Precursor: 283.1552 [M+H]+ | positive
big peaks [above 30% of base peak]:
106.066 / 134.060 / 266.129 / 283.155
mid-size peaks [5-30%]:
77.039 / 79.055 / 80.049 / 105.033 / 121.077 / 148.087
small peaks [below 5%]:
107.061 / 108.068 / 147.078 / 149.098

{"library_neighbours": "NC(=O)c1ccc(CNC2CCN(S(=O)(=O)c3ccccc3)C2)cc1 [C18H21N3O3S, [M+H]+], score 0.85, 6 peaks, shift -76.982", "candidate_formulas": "C12H23FO6 (+0.2 ppm), C16H18N4O (-0.5 ppm), C8H20ClFN8 (-1.5 ppm), C11H18F4N4 (+4.1 ppm), C9H15FN10 (+5.0 ppm); 19 CHNOPSFCl formulas within 10 ppm", "formula": "C16H18N4O", "neutral_losses": "H3N (ammonia) to 266.129", "smiles": "Cc1ncc2c(n1)CN(Cc1ccc(C(N)=O)cc1)CC2", "name": "4-({2-methyl-5H,6H,7H,8H-pyrido[3,4-d]pyrimidin-7-yl}methyl)benzamide", "instrument": "Bruker timsTOF Pro 2", "collision_energy": "stepped 20/40/60 eV", "ccs": "155.9"}
